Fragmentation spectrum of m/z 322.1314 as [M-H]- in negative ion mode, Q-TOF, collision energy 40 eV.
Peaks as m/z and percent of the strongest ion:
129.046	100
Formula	C17H17N5O2
Smiles	Cn1nccc1C1OCCC1NC(=O)c1ccnc2ccncc12
